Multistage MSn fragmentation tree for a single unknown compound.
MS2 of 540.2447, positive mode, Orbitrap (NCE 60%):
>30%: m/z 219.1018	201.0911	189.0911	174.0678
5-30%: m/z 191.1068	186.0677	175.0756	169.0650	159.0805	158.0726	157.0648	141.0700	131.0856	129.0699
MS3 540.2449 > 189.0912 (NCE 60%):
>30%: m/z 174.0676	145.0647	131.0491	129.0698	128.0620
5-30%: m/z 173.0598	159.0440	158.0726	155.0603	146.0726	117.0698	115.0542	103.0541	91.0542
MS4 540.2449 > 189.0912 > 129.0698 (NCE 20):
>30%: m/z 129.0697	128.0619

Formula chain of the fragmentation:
C26H38NO11+ -(C14H25NO9)-> C12H13O2+ -(C2H4O2)-> C10H9+
{"adduct": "[M+NH4]+", "formula": "C26H34O11", "smiles": "COc1cc(C2c3cc(O)c(OC)cc3CC(CO)C2COC2OC(CO)C(O)C(O)C2O)ccc1O", "name": "Isolariciresinol 9'-O-glucoside"}
